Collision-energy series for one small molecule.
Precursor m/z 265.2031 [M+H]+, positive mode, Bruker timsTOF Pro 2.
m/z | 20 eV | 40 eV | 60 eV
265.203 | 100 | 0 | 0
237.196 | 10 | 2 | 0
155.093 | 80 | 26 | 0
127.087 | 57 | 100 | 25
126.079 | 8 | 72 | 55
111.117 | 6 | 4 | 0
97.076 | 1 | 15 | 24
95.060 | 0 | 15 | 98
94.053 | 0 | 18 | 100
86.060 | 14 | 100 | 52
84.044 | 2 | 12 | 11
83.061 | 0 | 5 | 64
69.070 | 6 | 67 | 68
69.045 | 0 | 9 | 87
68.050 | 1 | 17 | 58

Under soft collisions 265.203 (C14H25N4O+) leads; under hard collisions 94.053 (C5H6N2+) leads.
{"fragments": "155.093 C6H11N4O+, 94.053 C5H6N2+, 86.060 C4H8NO+, 84.044 C4H6NO+, 69.070 C5H9+, 68.050 C4H6N+", "formula": "C14H24N4O", "smiles": "CC1(C)CCCC(NC2COCC2n2ccnn2)C1"}
